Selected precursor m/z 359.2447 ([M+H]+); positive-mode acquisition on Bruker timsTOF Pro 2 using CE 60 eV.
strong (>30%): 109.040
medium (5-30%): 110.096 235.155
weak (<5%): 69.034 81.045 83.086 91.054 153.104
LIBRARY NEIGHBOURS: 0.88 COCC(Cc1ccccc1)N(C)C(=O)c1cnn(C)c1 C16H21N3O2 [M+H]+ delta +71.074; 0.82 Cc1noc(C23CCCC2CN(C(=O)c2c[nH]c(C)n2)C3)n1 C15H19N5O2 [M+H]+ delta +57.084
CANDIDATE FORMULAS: C20H30N4O2 (+1.5 ppm), C15H31ClN8 (+3.9 ppm), C15H28F2N8 (-8.6 ppm), C17H31F5N2 (-9.3 ppm), C12H31FN6O5 (+9.6 ppm); 25 CHNOPSFCl formulas within 10 ppm
FORMULA: C20H30N4O2
FRAGMENTS: 235.155 C12H19N4O+; 153.104 C8H13N2O+; 110.096 C7H12N+; 109.040 C5H5N2O+; 91.054 C7H7+; 83.086 C6H11+
GROUPS: amide; piperidine; piperazine; pyrazole
SMILES: Cn1nccc1C(=O)N1CC2CCCC(C1)N2C(=O)C1CC1C(C)(C)C
